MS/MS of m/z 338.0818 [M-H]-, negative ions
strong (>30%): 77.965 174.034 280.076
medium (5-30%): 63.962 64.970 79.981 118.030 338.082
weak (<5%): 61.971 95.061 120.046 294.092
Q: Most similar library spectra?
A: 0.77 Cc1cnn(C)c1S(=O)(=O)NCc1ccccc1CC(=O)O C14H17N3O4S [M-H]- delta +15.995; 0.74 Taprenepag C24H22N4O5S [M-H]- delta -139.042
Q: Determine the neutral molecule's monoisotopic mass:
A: 339.0889
Q: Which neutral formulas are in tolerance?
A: C11H19Cl2F4N3 (-0.4 ppm), C14H17N3O5S (+0.5 ppm), C17H14ClN5O (+1.1 ppm), C10H21F3NO4PS (+2.9 ppm), C9H12F3N7O4 (-3.6 ppm); 47 CHNOPSFCl formulas within 5 ppm
Q: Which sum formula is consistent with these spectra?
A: C14H17N3O5S
Q: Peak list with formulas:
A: 280.076 C12H14N3O3S-, 174.034 C5H8N3O2S-, 120.046 C7H6NO-, 118.030 C7H4NO-, 79.981 H2NO2S-, 77.965 NO2S-, 64.970 HO2S-, 63.962 O2S-
Q: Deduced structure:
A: Cc1cnn(C)c1S(=O)(=O)NCc1cccc(OCC(=O)O)c1
Q: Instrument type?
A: Orbitrap ID-X, MSn scans merged into one pseudo-MS2
Q: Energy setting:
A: NCE 20/30/40/60 merged
